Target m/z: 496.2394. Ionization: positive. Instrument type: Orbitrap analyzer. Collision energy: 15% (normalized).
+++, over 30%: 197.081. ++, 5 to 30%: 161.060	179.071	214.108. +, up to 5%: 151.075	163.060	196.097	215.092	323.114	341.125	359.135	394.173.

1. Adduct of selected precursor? [M+NH4]+
2. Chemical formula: C21H34O12
3. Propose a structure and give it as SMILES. CC(C)CC(=O)OC1OC=C(COC2OC(CO)C(O)C(O)C2O)C2CC(O)C(O)(CO)C12
4. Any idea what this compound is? Kanokoside B
5. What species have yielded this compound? Viburnum suspensum, Viburnum tinus
